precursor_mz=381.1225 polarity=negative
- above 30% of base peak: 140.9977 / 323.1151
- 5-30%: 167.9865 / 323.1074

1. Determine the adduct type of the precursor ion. [M-H]-
2. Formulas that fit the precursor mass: C18H23ClN2O5 (+0.6 ppm), C21H28Cl2S (+2.4 ppm), C15H27ClN2O5S (-8.2 ppm); 134 CHNOPSFCl formulas within 10 ppm
3. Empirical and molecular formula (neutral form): C18H23ClN2O5
4. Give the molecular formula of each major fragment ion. 323.1151 C16H20ClN2O3-, 167.9865 C7H3ClNO2-
5. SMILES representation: O=C(O)COc1ccc(NC(=O)C2COCCN2C2CCCC2)cc1Cl
6. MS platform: Bruker timsTOF Pro 2
7. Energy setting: 60 eV
8. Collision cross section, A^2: 220.6
